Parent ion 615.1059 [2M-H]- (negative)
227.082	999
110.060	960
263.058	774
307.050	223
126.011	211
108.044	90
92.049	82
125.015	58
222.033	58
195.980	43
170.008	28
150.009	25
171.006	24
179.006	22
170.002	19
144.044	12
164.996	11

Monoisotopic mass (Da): 308.0564. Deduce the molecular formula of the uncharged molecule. C14H13ClN2O4. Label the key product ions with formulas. 263.058 C13H12ClN2O2-, 227.082 C13H11N2O2-, 126.011 C6H5ClN-, 110.060 C6H8NO-, 108.044 C6H6NO-. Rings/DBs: 9. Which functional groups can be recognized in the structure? carboxylic acid; amide; benzene ring; aryl chloride. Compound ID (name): 3-chloro-5-[2-(3,5-dimethyl-1,2-oxazol-4-yl)acetamido]benzoic acid. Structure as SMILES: Cc1noc(C)c1CC(=O)Nc1cc(Cl)cc(C(=O)O)c1. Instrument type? Bruker timsTOF Pro 2. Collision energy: 60 eV. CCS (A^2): 255.8.
